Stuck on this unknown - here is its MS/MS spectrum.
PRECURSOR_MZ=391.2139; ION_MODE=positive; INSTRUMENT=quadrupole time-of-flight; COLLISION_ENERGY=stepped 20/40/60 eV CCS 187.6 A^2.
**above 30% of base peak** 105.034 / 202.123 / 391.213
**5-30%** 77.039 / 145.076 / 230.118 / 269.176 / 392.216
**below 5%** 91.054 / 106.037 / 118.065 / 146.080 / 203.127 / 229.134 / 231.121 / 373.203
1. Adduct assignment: [M+H]+
2. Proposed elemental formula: C23H26N4O2
3. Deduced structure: CC1(C(=O)NCCc2ccc3cn[nH]c3c2)CCCN(C(=O)c2ccccc2)C1
